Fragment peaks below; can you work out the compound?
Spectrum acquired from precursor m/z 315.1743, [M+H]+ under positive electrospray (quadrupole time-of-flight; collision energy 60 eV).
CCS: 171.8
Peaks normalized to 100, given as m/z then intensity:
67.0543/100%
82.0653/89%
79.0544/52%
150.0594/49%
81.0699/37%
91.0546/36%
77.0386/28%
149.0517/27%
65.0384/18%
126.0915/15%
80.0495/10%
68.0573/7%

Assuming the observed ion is [M+H]+, M is 315.1743 - 1.0073 = 314.1670 Da.
formula_candidates=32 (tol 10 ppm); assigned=C15H26N2O3S; error=+1.9 ppm; rdbe=4
Fragment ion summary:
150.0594 C5H12NO2S+, loss of C10H15NO
82.0653 C5H8N+, loss of C10H19NO3S
81.0699 C6H9+, loss of C9H18N2O3S
79.0544 C6H7+, loss of C9H20N2O3S
67.0543 C5H7+, loss of C10H20N2O3S
These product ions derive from NC(=O)CC1CCN(S(=O)(=O)CCC2CC2C2CC2)CC1, molecular formula C15H26N2O3S.
